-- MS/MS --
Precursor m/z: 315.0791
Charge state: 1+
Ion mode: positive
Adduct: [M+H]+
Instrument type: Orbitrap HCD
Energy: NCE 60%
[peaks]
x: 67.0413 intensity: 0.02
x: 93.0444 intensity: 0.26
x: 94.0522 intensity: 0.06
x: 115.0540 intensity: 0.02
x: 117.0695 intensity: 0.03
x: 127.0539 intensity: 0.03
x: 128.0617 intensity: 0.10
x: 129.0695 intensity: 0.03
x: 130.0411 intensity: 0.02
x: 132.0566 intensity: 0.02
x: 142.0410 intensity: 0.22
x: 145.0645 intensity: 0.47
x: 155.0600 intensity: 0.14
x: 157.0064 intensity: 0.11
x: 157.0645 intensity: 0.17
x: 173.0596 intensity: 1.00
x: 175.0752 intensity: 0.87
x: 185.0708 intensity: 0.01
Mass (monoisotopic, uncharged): 314.0725. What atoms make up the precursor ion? C16H15N2O3S+. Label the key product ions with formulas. 157.0064 C5H5N2O2S+, 145.0645 C10H9O+, 142.0410 C10H6O+, 128.0617 C10H8+, 93.0444 C5H5N2+. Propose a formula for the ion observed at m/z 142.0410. C10H6O+. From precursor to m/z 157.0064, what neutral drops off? C11H10O. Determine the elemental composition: C16H14N2O3S. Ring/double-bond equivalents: 11. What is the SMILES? COc1ccc(S(=O)(=O)Nc2ccncc2)c2ccccc12.
